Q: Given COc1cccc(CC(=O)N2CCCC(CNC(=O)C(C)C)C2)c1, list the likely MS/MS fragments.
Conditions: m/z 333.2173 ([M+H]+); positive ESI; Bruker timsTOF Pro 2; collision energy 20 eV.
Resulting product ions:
large, above 30% of base peak	333.218 263.176 246.149 185.166
medium, 5-30%	167.155 98.097
small, below 5%	96.081 84.081
CCS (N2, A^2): 180.2
